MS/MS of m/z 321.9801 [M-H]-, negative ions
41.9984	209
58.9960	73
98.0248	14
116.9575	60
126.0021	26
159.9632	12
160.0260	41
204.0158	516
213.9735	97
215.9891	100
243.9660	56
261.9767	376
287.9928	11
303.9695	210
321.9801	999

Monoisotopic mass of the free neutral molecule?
322.9875
Chemical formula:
C11H14ClNO2S3
Which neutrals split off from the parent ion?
H2O (water) to 303.9695
Substructure-indicative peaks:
41.9984 = cyanate
Predicted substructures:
amide; alcohol; thioether; thiophene; aryl chloride
Structural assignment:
O=C(NCC1(O)CSCCSC1)c1ccc(Cl)s1
Which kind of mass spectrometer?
Orbitrap ID-X
Collision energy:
NCE 20%
